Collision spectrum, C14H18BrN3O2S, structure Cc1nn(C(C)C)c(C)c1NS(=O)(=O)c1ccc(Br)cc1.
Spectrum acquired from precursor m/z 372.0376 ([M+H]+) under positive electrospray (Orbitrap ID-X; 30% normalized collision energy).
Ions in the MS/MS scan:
intense (30-100%):
329.991 [C11H13BrN3O2S+] 110.071 [C5H8N3+]
moderate (5-30%):
372.037 [C14H19BrN3O2S+] 153.126 [C8H15N3+] 138.103 [C7H12N3+] 111.079 [C5H9N3+] 70.053
faint (0-5%):
152.118 [C8H14N3+]
